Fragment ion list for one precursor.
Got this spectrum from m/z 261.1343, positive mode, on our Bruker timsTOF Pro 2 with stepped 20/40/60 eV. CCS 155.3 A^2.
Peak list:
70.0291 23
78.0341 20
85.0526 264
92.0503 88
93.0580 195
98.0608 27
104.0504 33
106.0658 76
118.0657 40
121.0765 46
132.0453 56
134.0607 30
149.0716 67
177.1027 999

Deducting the [M+H]+ adduct from the precursor gives 261.1343 - 1.0073 = 260.1270 Da.
Within 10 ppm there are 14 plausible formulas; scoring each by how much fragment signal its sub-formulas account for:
C13H16N4O2 -1.2 ppm, 100%
C8H17ClN8 +2.1 ppm, 80%
C9H12N10 +9.2 ppm, 80%
m/z 132.0453 unexplained by C9H12N10; explained by C13H16N4O2 as C8H6NO+.
Assigned: C13H16N4O2; ppm error -1.2; rings + double bonds 8.
Major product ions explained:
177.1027 C10H13N2O+, loss of C3H4N2O
149.0716 C8H9N2O+, loss of C5H8N2O
132.0453 C8H6NO+, loss of C5H11N3O
121.0765 C7H9N2+, loss of C6H8N2O2
118.0657 C8H8N+, loss of C5H9N3O2
106.0658 C7H8N+, loss of C6H9N3O2
104.0504 C7H6N+, loss of C6H11N3O2
93.0580 C6H7N+, loss of C7H10N3O2
92.0503 C6H6N+, loss of C7H11N3O2
Likely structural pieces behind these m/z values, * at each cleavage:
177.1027 *C1COCCN1Cc1ccccn1
149.0716 *OCCN(*)Cc1ccccn1
121.0765 *CN(*)Cc1ccccn1
93.0580 *Cc1ccccn1
Formula C13H16N4O2 - structure Cc1noc(C2COCCN2Cc2ccccn2)n1.
